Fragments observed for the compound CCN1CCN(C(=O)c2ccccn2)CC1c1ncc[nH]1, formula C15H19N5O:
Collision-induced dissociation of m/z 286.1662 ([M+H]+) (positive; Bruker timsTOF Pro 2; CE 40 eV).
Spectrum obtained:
High, above 30% of base peak: 112.1004 [C6H12N2+]
Mid, 5-30%: 97.0770 [C5H9N2+]; 189.0904 [C10H11N3O+]; 218.1299 [C12H16N3O+]
Low, below 5%: 111.0925 [C6H11N2+]; 161.0720 [C9H9N2O+]
CCS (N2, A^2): 163.0
